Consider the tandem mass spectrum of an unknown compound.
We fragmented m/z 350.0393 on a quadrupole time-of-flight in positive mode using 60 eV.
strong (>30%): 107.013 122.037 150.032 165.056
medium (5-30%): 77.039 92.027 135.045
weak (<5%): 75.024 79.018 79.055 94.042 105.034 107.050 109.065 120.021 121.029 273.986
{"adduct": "[M+H]+", "formula": "C16H16BrNO3", "name": "N-(4-bromo-2-methylphenyl)-2,6-dimethoxybenzamide", "smiles": "COc1cccc(OC)c1C(=O)Nc1ccc(Br)cc1C"}
